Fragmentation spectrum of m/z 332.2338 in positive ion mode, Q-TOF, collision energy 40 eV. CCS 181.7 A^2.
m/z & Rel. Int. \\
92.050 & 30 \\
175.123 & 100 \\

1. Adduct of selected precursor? [M+H]+
2. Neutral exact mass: 331.2260
3. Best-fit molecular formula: C19H29N3O2
4. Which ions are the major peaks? 175.123 C11H15N2+; 92.050 C6H6N+
5. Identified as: N-methyl-N-[(oxan-2-yl)methyl]-1-[(pyridin-3-yl)methyl]piperidine-2-carboxamide
6. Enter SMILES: CN(CC1CCCCO1)C(=O)C1CCCCN1Cc1cccnc1
